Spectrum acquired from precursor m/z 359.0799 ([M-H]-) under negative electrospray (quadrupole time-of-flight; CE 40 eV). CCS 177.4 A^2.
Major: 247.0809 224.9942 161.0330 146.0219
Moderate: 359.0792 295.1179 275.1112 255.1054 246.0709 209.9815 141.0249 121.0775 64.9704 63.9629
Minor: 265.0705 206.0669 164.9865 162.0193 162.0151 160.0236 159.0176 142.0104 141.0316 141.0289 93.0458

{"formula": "C14H15F3N4O2S", "smiles": "O=S(=O)(NCc1cn2c(n1)CCCC2)c1ccc(C(F)(F)F)nc1", "name": "N-({5H,6H,7H,8H-imidazo[1,2-a]pyridin-2-yl}methyl)-6-(trifluoromethyl)pyridine-3-sulfonamide"}
